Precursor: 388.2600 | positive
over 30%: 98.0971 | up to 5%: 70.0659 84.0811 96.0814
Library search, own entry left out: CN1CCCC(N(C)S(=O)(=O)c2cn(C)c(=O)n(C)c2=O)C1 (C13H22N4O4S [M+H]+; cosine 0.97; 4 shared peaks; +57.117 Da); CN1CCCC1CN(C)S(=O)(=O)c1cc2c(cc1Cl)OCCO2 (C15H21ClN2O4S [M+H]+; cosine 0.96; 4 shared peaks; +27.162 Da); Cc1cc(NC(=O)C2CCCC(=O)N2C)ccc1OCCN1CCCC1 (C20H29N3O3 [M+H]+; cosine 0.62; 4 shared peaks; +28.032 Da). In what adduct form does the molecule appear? [M+H]+. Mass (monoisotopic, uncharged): 387.2522. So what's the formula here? C22H33N3O3. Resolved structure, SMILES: CC=Cc1ccc(OCC(=O)N2CCN(C3CCCN(C)C3)CC2)c(OC)c1. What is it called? 2-[2-methoxy-4-(prop-1-en-1-yl)phenoxy]-1-[4-(1-methylpiperidin-3-yl)piperazin-1-yl]ethan-1-one. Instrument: Bruker timsTOF Pro 2. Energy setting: 40 eV. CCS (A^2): 187.2.
